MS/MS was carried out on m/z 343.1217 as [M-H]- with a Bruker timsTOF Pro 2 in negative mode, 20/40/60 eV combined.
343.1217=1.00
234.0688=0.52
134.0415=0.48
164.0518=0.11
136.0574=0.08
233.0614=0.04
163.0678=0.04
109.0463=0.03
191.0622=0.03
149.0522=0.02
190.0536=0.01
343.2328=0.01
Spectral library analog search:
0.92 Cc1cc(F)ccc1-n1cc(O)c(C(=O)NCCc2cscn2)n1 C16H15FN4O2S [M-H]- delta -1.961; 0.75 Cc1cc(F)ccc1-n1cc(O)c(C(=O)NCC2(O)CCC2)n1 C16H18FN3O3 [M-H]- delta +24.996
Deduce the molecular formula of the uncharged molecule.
C17H17FN4O3
Can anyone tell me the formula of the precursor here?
C17H16FN4O3-
Identify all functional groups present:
amide, benzene ring, pyrazole, aryl fluoride
SMILES:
Cc1cc(F)ccc1-n1cc(O)c(C(=O)NCc2c(C)noc2C)n1
Compound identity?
N-[(3,5-dimethyl-1,2-oxazol-4-yl)methyl]-1-(4-fluoro-2-methylphenyl)-4-hydroxy-1H-pyrazole-3-carboxamide
